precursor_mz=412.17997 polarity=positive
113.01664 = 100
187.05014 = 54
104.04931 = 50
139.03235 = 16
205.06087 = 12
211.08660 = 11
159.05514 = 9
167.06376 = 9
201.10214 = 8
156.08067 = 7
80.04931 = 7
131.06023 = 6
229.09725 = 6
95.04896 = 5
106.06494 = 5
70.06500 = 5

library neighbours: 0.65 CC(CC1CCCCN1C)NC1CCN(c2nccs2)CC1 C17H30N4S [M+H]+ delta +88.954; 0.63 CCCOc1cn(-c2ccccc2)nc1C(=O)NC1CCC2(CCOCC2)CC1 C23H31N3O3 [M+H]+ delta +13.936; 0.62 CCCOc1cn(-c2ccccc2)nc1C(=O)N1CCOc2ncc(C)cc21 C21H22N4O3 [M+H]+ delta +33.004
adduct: [M+H]+
formula: C21H25N5O2S
precursor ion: C21H26N5O2S+
fragments: 211.08660 C13H11N2O+, 201.10214 C12H13N2O+, 187.05014 C10H7N2O2+, 167.06376 C8H11N2S+, 159.05514 C9H7N2O+, 139.03235 C6H7N2S+, 113.01664 C4H5N2S+, 80.04931 C5H6N+
rdbe: 12
groups: amide; benzene ring; piperidine; pyrazole; thiazole
smiles: CCCOc1cn(-c2ccccc2)nc1C(=O)NC1CCN(c2nccs2)CC1
instrument: Orbitrap ID-X
collision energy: NCE 60%
